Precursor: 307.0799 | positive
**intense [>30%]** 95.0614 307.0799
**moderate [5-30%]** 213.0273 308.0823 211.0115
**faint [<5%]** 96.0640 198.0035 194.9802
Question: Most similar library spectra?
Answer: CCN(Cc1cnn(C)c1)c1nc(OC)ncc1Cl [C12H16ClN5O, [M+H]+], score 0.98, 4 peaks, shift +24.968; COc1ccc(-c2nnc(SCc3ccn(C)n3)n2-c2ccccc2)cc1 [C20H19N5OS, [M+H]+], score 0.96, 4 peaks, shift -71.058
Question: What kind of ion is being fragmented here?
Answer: [M+H]+
Question: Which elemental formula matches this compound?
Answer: C12H14N6S2
Question: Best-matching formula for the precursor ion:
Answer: C12H15N6S2+
Question: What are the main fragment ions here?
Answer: 213.0273 C7H9N4S2+; 211.0115 C7H7N4S2+; 95.0614 C5H7N2+
Question: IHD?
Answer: 9
Question: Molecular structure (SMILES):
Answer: CSc1nc2ncnc(N(C)Cc3cnn(C)c3)c2s1
Question: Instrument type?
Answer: Bruker timsTOF Pro 2
Question: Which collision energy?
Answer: stepped 20/40/60 eV
Question: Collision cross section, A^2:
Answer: 168.9
